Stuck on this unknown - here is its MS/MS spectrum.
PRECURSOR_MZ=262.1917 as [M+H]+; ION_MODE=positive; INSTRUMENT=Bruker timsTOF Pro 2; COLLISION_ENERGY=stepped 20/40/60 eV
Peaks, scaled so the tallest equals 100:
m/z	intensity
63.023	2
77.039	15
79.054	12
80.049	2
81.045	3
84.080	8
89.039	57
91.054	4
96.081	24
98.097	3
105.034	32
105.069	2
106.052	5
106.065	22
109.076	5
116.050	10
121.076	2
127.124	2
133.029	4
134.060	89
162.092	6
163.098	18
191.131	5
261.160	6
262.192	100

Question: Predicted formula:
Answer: C15H23N3O
Question: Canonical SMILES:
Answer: CN1CCC(CN(C)C(=O)c2ccc(CN)cc2)C1
Question: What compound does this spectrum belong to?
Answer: 4-(aminomethyl)-N-methyl-N-[(1-methylpyrrolidin-3-yl)methyl]benzamide
